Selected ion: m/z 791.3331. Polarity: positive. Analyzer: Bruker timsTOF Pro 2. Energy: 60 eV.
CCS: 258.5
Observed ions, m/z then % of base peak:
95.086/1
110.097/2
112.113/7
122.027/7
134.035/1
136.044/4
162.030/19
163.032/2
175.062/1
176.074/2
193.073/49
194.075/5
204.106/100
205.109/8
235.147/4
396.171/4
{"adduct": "[2M+H]+", "neutral_mass": "395.1627", "formula": "C17H25N5O4S", "fragments": "235.147 C10H23N2O2S+, 204.106 C9H18NO2S+, 162.030 C7H4N3O2+, 136.044 C4H10NO2S+, 122.027 C3H8NO2S+, 112.113 C7H14N+", "name": "N-{1-[1-(ethanesulfonyl)piperidin-4-yl]ethyl}-N-methyl-2-oxo-1H,2H,3H-imidazo[4,5-b]pyridine-5-carboxamide", "smiles": "CCS(=O)(=O)N1CCC(C(C)N(C)C(=O)c2ccc3[nH]c(=O)[nH]c3n2)CC1"}
